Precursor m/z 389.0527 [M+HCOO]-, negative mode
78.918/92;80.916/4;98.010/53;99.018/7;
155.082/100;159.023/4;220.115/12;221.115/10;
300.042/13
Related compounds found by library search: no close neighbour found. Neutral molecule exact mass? 344.0536. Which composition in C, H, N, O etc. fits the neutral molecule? C14H18BrFN2O2. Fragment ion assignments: 300.042 C13H16BrFNO-; 220.115 C13H15FNO-; 155.082 C7H11N2O2-; 98.010 C3H2N2O2-; 78.918 Br-. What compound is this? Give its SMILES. Cc1c(Br)cc(F)cc1C(=O)N(CC(N)=O)CC(C)C. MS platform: Bruker timsTOF Pro 2. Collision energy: 40 eV. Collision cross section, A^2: 190.8.
